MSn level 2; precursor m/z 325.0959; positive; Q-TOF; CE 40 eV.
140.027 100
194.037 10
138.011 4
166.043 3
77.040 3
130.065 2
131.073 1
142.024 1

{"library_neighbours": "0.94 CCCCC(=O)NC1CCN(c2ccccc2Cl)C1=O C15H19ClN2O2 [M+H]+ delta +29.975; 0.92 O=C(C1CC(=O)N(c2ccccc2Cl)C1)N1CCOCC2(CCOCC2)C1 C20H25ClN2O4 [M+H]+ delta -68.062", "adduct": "[M+H]+", "formula": "C15H17ClN2O4", "fragments": "194.037 C10H9ClNO+; 140.027 C7H7ClN+; 138.011 C7H5ClN+", "smiles": "C(C)(CNC(=O)C1CC(=O)N(c2ccccc2Cl)C1)C(=O)O"}
